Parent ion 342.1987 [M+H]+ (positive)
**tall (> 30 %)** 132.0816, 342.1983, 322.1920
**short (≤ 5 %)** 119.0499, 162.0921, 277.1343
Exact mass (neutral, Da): 341.1903. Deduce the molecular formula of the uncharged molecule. C20H24FN3O. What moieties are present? amide, tertiary amine, benzene ring, pyridine, piperidine. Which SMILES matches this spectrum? CN(C)C(=O)c1cccc(CN2CCC(F)(c3ccccn3)CC2)c1. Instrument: Bruker timsTOF Pro 2. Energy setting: 20 eV. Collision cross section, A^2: 178.9.
